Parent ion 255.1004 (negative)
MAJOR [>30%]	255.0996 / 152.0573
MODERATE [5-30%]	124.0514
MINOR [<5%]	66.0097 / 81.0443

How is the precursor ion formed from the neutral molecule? [M-H]-. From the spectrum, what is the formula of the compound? C12H12N6O. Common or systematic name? N3-methyl-4-(3-phenyl-1,2,4-oxadiazol-5-yl)-1H-pyrazole-3,5-diamine. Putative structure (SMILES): CNc1n[nH]c(N)c1-c1nc(-c2ccccc2)no1. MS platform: Bruker timsTOF Pro 2. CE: 20 eV. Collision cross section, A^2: 174.5.
